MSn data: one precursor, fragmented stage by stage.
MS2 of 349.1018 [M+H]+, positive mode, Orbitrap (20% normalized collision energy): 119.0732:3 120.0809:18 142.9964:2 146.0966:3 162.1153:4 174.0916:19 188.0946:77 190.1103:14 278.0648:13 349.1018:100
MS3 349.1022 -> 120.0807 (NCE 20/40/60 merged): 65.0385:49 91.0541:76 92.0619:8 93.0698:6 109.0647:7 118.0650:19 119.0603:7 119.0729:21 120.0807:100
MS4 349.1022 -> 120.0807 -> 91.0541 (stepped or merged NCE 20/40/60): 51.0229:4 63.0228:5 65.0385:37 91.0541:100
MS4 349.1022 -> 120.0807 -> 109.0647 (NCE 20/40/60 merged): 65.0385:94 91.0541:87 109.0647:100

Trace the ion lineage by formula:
C17H18FN2O3S+ -(C9H8FNO3S)-> C8H10N+ -(CH3N)-> C7H7+
Suggest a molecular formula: C17H17FN2O3S
Inferred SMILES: c1cc(N2CCC(NS(=O)(=O)c3cccc(F)c3)C2=O)ccc1C
What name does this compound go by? 3-FLUORO-N-[1-(4-METHYLPHENYL)-2-OXOPYRROLIDIN-3-YL]BENZENE-1-SULFONAMIDE
